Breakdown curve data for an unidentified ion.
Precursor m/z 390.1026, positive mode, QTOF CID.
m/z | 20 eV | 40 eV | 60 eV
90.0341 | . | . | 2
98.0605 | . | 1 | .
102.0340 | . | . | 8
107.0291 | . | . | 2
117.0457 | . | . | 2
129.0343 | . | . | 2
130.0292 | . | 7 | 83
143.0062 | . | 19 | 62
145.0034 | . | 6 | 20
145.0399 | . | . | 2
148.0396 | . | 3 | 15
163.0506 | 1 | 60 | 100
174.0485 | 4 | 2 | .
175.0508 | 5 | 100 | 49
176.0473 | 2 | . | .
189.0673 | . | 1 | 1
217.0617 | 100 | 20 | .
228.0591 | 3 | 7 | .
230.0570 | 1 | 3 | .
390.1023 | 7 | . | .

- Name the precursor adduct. [M+H]+
- Which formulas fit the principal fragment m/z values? 163.0506 C8H7N2O2+, 143.0062 C7H5ClF+
- Identify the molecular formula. C19H17ClFN3O3
- Proposed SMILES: n1(CCC(=O)N(C)Cc2c(F)cccc2Cl)[nH]c(=O)c2ccccc2c1=O
